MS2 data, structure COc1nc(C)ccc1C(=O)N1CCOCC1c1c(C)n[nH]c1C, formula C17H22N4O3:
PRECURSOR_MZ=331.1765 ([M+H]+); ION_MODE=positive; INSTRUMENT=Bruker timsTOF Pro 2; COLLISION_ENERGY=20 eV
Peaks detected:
150.055 100 C8H8NO2+
331.177 42 C17H23N4O3+
193.097 39 C10H13N2O2+
235.108 8 C12H15N2O3+
149.071 2 C8H9N2O+
Collision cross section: 182.0
